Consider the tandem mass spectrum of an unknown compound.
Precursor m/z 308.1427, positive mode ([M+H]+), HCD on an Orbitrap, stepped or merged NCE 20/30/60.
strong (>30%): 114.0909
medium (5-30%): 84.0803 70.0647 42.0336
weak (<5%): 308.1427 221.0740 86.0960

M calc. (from [M+H]+): 308.1427 - 1.0073 = 307.1354 Da
Against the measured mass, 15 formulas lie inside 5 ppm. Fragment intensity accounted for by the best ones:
C15H21N3O2S -0.1 ppm, 100%
C14H23ClFNO3 +1.2 ppm, 100%
C13H23FNO4P +1.8 ppm, 100%
C12H19F2N3O4 +3.5 ppm, 100%
Fragment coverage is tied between C15H21N3O2S and C12H19F2N3O4; the assignment is C15H21N3O2S (-0.1 ppm, RDBE 7).
Sub-formulas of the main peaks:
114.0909 C6H12NO+, loss of C9H10N2OS
84.0803 C5H10N+, loss of C10H12N2O2S
70.0647 C4H8N+, loss of C11H14N2O2S
42.0336 C2H4N+, loss of C13H18N2O2S
Substructure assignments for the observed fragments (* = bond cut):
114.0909 *CCN1CCOCC1
Which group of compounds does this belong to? Organoheterocyclic compounds > Benzimidazoles
On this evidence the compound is Fabomotizole (C15H21N3O2S), SMILES CCOc1ccc2nc(SCCN3CCOCC3)[nH]c2c1.
Similar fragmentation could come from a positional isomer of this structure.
